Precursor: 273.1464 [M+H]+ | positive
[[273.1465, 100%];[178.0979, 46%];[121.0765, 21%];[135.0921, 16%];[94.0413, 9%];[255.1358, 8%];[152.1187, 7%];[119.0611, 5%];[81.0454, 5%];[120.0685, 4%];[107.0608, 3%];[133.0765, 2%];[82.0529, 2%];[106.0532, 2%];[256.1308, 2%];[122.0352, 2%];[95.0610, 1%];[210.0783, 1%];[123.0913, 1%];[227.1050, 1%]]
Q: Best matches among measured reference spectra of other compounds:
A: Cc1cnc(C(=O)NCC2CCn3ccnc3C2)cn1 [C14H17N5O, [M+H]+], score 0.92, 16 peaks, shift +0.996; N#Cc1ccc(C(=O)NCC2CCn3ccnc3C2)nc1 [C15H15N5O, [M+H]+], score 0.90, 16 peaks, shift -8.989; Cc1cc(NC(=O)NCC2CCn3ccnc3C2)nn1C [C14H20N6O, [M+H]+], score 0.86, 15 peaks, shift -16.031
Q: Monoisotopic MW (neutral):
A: 272.1386
Q: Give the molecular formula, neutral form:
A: C13H16N6O
Q: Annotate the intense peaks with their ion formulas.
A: 255.1358 C13H15N6+, 178.0979 C9H12N3O+, 152.1187 C8H14N3+, 135.0921 C8H11N2+, 121.0765 C7H9N2+, 119.0611 C7H7N2+, 94.0413 C4H4N3+, 81.0454 C4H5N2+
Q: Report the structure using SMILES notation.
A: Nc1nccnc1C(=O)NCC1CCn2ccnc2C1
Q: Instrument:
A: Bruker timsTOF Pro 2
Q: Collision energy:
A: 20/40/60 eV combined
Q: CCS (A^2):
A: 161.5
